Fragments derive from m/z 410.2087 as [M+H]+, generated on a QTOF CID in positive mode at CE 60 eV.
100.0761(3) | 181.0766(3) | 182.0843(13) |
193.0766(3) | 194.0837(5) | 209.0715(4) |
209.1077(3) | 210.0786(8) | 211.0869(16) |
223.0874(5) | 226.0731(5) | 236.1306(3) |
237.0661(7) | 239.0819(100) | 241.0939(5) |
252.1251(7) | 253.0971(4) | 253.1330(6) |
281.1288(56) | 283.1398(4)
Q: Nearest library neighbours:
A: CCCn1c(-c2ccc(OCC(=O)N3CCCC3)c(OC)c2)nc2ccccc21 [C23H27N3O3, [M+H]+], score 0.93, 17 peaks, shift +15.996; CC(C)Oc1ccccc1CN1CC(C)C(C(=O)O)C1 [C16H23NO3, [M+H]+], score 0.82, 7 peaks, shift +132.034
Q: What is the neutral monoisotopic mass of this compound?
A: 409.2002
Q: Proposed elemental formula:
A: C23H27N3O4
Q: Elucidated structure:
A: CCCn1c(-c2ccc(OCC(=O)N3CCOCC3)c(OC)c2)nc2ccccc21
Q: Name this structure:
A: 2-[2-methoxy-4-(1-propyl-1H-1,3-benzodiazol-2-yl)phenoxy]-1-(morpholin-4-yl)ethan-1-one
